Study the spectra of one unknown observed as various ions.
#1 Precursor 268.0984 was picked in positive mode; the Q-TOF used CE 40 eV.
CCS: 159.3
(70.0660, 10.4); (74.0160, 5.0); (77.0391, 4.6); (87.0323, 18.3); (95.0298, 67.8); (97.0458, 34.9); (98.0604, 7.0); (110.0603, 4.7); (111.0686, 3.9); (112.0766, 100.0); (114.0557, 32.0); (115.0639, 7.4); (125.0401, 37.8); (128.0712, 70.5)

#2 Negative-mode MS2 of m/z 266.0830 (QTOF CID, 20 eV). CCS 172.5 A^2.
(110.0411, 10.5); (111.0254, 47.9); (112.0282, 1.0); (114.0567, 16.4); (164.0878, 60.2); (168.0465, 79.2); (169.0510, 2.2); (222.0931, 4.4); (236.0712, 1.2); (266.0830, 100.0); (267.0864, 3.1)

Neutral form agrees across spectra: 267.0911 from 268.0984 as [M+H]+, 267.0903 from 266.0830 as [M-H]-.
FORMULA: C13H14FNO4
FRAGMENTS: from the [M+H]+ precursor, 128.0712 C6H10NO2+, 125.0401 C7H6FO+, 112.0766 C6H10NO+, 97.0458 C6H6F+, 95.0298 C6H4F+
SMILES: O(CC(=O)N1CCC(C(=O)O)C1)c1cccc(F)c1
